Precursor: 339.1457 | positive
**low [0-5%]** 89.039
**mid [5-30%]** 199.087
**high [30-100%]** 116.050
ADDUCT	[M+H]+
CANDIDATE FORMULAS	C18H18N4O3 (+1.6 ppm), C17H23ClN2O3 (-3.8 ppm), C12H22F4O6 (+9.4 ppm); 54 CHNOPSFCl formulas within 10 ppm
FORMULA	C18H18N4O3
FRAGMENTS	199.087 C12H11N2O+, 116.050 C8H6N+, 89.039 C7H5+
SMILES	N#Cc1cccc(CN2C(=O)CCC2c2nc(C3CCOC3)no2)c1
INSTRUMENT	Bruker timsTOF Pro 2
COLLISION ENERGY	40 eV
CCS	172.8
